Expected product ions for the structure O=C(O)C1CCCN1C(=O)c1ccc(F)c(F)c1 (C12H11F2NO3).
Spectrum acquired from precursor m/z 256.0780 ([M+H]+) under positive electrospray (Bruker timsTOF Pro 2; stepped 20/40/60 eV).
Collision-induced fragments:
- 210.0730  17% "C11H10F2NO+"
- 141.0161  100% "C7H3F2O+"
- 113.0200  45% "C6H3F2+"
CCS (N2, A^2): 150.8
